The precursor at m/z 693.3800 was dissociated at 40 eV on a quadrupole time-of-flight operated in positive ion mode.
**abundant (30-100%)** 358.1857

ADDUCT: [2M+Na]+
NEUTRAL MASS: 335.1957
FORMULA: C16H25N5O3
FRAGMENTS: 358.1857 C16H25N5NaO3+
RDBE: 7
